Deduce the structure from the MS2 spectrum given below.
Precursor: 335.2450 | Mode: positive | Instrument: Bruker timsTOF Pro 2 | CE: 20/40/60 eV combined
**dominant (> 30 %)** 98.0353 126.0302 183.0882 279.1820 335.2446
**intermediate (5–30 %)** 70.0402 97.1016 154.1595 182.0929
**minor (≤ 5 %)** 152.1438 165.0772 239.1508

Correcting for [M+H]+, the parent compound comes out at 335.2450 - 1.0073 = 334.2377 Da.
Q: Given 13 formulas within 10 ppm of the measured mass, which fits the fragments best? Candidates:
C11H30N10S +0.5 ppm, 61%
C18H30N4O2 +2.5 ppm, 100%
C18H38OS2 +3.9 ppm, 47%
Note: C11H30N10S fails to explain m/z 126.0302, but C18H30N4O2 accounts for it as C4H4N3O2+.
Assigned: C18H30N4O2; ppm error +2.5; rings + double bonds 6.
Annotated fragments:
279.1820 C14H23N4O2+, loss of butene (C4H8)
183.0882 C7H11N4O2+, loss of C11H20
182.0929 C8H12N3O2+, loss of C10H19N
154.1595 C10H20N+, loss of C8H11N3O2
126.0302 C4H4N3O2+, loss of C14H27N
98.0353 C3H4N3O+, loss of C15H27NO
97.1016 C7H13+, loss of C11H18N4O2
70.0402 C2H4N3+, loss of C16H27NO2
The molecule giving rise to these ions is CC1CCC(N(C(=O)Cn2cnn(C(C)(C)C)c2=O)C2CC2)CC1 (C18H30N4O2).
